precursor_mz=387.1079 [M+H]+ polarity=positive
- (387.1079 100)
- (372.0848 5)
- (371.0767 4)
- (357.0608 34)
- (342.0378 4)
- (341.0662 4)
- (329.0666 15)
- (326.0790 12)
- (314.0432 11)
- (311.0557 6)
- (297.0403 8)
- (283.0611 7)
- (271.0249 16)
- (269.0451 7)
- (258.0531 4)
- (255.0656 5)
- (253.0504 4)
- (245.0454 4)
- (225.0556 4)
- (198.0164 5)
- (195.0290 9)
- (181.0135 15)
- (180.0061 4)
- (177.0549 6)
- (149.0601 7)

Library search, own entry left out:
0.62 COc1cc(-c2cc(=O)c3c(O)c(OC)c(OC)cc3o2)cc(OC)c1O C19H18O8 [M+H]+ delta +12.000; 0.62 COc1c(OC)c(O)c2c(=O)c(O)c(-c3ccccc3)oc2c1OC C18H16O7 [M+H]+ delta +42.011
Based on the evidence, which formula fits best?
C20H18O8
What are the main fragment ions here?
372.0848 C19H16O8+, 371.0767 C19H15O8+, 357.0608 C18H13O8+, 329.0666 C17H13O7+, 326.0790 C18H14O6+, 311.0557 C17H11O6+, 177.0549 C10H9O3+, 149.0601 C9H9O2+
Predicted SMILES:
COc1cc(-c2coc3cc4c(c(OC)c3c2=O)OCO4)cc(OC)c1OC
Identified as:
Irisflorentin
Reported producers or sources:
Iris domestica, Iris tingitana, Iris tectorum and 4 more
MS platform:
Orbitrap ID-X
CE:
stepped or merged NCE 20/45/60
